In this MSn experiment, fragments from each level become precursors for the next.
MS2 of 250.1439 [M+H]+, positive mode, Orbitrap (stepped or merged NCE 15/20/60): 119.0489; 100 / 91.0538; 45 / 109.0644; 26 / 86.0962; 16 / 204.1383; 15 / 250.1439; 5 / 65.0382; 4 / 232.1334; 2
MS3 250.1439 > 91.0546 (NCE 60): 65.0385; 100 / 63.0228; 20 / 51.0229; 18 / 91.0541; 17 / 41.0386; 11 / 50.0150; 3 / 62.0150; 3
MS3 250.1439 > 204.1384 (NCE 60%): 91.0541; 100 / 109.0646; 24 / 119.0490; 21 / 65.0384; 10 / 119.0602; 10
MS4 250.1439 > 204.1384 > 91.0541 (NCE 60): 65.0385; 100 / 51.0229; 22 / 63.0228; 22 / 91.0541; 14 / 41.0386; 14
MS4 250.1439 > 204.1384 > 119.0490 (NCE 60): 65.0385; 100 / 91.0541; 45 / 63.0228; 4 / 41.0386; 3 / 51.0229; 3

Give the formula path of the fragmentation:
C14H20NO3+ -(C7H13NO3)-> C7H7+
C14H20NO3+ -(CH2O2)-> C13H18NO+ -(C6H11NO)-> C7H7+
C14H20NO3+ -(CH2O2)-> C13H18NO+ -(C5H11N)-> C8H7O+
Which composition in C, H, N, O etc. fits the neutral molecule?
C14H19NO3
Structure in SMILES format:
Cc1cccc(C(=O)NC(CC(C)C)C(=O)O)c1
